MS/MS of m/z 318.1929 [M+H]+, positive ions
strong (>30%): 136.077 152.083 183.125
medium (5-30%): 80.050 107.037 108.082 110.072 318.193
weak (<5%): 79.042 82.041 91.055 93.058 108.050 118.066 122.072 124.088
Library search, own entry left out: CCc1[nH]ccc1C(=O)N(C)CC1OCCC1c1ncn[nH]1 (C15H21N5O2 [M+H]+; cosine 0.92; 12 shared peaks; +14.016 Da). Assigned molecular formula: C16H23N5O2. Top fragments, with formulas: 183.125 C8H15N4O+, 152.083 C7H10N3O+, 136.077 C8H10NO+, 110.072 C5H8N3+, 108.082 C7H10N+. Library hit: N-methyl-2-propyl-N-{[(2S,3S)-3-(1H-1,2,4-triazol-5-yl)oxolan-2-yl]methyl}-1H-pyrrole-3-carboxamide. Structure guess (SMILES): CCCc1[nH]ccc1C(=O)N(C)CC1OCCC1c1ncn[nH]1. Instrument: Bruker timsTOF Pro 2. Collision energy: 20/40/60 eV combined. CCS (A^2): 175.6.
